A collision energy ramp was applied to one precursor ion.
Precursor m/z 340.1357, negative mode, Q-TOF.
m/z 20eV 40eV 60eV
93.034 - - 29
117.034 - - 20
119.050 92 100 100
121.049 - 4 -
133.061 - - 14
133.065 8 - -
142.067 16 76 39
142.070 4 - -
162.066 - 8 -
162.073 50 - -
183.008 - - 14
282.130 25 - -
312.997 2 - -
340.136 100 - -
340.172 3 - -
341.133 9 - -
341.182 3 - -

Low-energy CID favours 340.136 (C17H20F2NO4-), whereas high-energy CID favours 119.050 (C8H7O-).
{"adduct": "[M-H]-", "fragments": "282.130 C15H18F2NO2-, 142.067 C10H8N-, 119.050 C8H7O-, 117.034 C8H5O-, 93.034 C6H5O-", "formula": "C17H21F2NO4", "smiles": "CC(NC(=O)C1CCC(F)(F)CC1)c1ccc(OCC(=O)O)cc1"}
